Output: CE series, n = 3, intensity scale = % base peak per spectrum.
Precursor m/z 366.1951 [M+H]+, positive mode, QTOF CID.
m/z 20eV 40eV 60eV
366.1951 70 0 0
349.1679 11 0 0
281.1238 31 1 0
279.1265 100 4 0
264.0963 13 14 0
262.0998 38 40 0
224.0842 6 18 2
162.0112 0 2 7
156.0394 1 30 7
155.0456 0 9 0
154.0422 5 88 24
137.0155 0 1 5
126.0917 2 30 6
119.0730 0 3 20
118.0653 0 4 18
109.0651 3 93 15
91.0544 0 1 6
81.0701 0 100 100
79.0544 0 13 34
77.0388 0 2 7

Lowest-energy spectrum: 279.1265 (C15H20ClN2O+) on top. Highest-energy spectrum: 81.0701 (C6H9+) on top.
Formula: C19H28ClN3O2
Assigned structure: NC1CCCC(C(=O)NCC(c2ccccc2Cl)N2CCOCC2)C1
What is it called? 3-amino-N-[2-(2-chlorophenyl)-2-(morpholin-4-yl)ethyl]cyclohexane-1-carboxamide
